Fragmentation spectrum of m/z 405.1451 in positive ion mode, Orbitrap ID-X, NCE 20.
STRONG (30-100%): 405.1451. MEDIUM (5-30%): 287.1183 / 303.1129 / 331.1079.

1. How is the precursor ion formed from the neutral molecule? [M+H]+
2. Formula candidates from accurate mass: C12H25FN4O8S (+0.3 ppm), C23H20N2O5 (+1.5 ppm), C18H20F4N2O4 (+4.7 ppm); 79 CHNOPSFCl formulas within 5 ppm
3. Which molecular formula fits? C23H20N2O5
4. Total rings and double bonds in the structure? 15
5. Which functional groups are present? ester; lactone; benzene ring; pyridine
6. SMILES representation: CCC(=O)OC1(CC)C(=O)OCc2c1cc1n(c2=O)Cc2cc3ccccc3nc2-1
7. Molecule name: Camptothecin-20-O-propionate
